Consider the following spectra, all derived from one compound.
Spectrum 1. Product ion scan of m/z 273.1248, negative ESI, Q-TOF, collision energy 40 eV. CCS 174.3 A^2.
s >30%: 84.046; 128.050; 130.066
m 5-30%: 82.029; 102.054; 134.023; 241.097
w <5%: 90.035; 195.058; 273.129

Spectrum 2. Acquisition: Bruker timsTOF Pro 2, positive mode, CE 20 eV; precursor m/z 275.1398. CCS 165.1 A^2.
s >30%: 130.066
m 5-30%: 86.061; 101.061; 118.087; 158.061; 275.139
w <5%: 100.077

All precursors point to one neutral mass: 274.1321 from 273.1248 as [M-H]-; 274.1325 from 275.1398 as [M+H]+.
- Best-fit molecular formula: C15H18N2O3
- Fragment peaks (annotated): from the [M+H]+ precursor, 158.061 C10H8NO+; 130.066 C9H8N+; 118.087 C5H12NO2+; 101.061 C5H9O2+; 86.061 C4H8NO+
- Molecular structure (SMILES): COC(=O)CCCNC(=O)Cc1c[nH]c2ccccc12
